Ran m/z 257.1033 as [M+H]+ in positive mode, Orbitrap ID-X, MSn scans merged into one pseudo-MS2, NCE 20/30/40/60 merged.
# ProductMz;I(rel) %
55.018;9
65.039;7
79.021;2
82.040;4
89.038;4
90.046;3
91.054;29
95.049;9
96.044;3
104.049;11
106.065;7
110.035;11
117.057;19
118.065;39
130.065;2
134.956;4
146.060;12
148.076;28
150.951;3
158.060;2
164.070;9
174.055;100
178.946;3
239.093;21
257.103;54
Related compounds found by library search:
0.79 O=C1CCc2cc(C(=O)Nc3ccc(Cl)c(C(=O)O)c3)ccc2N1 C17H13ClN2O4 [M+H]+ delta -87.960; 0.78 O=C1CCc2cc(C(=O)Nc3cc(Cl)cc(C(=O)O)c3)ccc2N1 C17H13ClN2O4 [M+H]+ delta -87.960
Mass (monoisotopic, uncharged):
256.0960
So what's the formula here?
C13H12N4O2
Identify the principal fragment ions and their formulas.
239.093 C13H11N4O+; 174.055 C10H8NO2+; 148.076 C9H10NO+; 146.060 C9H8NO+; 118.065 C8H8N+; 117.057 C8H7N+; 110.035 C4H4N3O+; 91.054 C7H7+
What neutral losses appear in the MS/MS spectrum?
H2O (water) to 239.093
Candidate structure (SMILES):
O=C1CCc2cc(C(=O)Nc3ccn[nH]3)ccc2N1
